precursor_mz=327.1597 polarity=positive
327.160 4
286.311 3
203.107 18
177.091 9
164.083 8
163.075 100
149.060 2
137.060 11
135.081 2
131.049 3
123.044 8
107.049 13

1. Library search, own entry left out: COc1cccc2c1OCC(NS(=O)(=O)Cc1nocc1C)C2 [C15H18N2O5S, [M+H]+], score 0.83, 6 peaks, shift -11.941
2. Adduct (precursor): [M+H-H2O]+
3. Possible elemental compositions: C13H30ClN2O4P (-0.5 ppm), C12H26ClFN4O4 (+1.0 ppm), C20H24O5 (+1.8 ppm), C10H22F2N6O5 (+2.9 ppm); 26 CHNOPSFCl formulas within 5 ppm
4. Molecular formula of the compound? C20H24O5
5. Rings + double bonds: 9
6. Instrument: Orbitrap ID-X
7. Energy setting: NCE 20%
